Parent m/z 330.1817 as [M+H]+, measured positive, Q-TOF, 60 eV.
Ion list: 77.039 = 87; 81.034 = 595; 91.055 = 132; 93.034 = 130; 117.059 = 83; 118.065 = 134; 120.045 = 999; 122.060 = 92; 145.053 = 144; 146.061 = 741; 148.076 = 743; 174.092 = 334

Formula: C18H23N3O3
Groups: aniline nitrogen; urea; benzene ring; furan
Smiles: CCN1CC(CN(C)C(=O)NCc2ccco2)Oc2ccccc21
